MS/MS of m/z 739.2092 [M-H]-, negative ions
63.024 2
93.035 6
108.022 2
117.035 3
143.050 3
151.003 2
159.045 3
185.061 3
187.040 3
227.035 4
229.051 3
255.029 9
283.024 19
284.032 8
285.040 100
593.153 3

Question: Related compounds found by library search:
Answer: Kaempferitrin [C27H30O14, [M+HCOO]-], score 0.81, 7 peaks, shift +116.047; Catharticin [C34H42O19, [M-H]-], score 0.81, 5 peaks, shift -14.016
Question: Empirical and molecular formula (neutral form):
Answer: C33H40O19
Question: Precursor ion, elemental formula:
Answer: C33H39O19-
Question: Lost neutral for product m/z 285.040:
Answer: C18H30O13
Question: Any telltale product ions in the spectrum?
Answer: 151.003 = flavonoid A-ring RDA ion (1,3A-)
Question: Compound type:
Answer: Flavonoids
Question: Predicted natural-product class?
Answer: Shikimates and Phenylpropanoids > Flavonoids
Question: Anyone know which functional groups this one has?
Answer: phenol; alcohol; glycoside; benzene ring
Question: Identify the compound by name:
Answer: Grosvenorine
Question: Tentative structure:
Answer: CC1OC(Oc2c(-c3ccc(O)cc3)oc3cc(OC4OC(C)C(O)C(O)C4OC4OC(CO)C(O)C(O)C4O)cc(O)c3c2=O)C(O)C(O)C1O
Question: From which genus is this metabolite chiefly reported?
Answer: Sedum
Question: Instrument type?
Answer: Orbitrap ID-X, MSn scans merged into one pseudo-MS2
Question: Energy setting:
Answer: stepped or merged NCE 20/30/40/60
